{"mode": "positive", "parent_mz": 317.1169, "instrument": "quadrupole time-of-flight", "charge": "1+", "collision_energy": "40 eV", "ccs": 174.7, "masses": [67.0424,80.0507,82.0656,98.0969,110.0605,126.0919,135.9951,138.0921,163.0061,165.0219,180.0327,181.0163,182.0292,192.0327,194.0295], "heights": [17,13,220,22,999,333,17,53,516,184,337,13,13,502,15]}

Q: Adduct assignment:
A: [M+H]+
Q: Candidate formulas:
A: C16H17ClN4O (+1.7 ppm), C14H13FN6O2 (+3.9 ppm), C11H17FN6O2S (-6.8 ppm); 61 CHNOPSFCl formulas within 10 ppm
Q: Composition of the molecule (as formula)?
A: C16H17ClN4O
Q: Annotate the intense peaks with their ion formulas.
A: 192.0327 C9H7ClN3+; 180.0327 C8H7ClN3+; 165.0219 C8H6ClN2+; 163.0061 C8H4ClN2+; 138.0921 C8H12NO+; 126.0919 C7H12NO+; 110.0605 C6H8NO+; 82.0656 C5H8N+
Q: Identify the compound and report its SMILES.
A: CCc1noc(CC)c1CNc1cnc2cc(Cl)ccc2n1
